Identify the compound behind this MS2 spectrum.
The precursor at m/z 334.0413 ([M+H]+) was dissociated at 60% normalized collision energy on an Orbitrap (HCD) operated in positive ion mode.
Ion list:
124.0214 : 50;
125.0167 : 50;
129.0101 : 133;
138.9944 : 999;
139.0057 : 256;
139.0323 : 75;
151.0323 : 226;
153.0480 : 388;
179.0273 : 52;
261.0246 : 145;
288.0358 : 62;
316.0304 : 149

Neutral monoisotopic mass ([M+H]+): 334.0413 - 1.0073 = 333.0340 Da
Elemental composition C15H12ClN3O2S (+0.4 ppm, RDBE 11), picked from 46 formulas within 5 ppm.
Observed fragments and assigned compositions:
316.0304 C15H11ClN3OS+, loss of water (H2O)
288.0358 C14H11ClN3S+, loss of CH2O2
179.0273 C8H7N2OS+, loss of C7H6ClNO
153.0480 C7H9N2S+, loss of C8H4ClNO2
151.0323 C7H7N2S+, loss of C8H6ClNO2
139.0323 C6H7N2S+, loss of C9H6ClNO2
138.9944 C7H4ClO+, loss of C8H9N3OS
Portions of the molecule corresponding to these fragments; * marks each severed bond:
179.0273 *c1c(C)nc2scc(C)n2c1=O
138.9944 *C(=O)c1ccc(Cl)cc1
Everything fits Cc1nc2scc(C)n2c(=O)c1NC(=O)c1ccc(Cl)cc1, a C15H12ClN3O2S molecule.
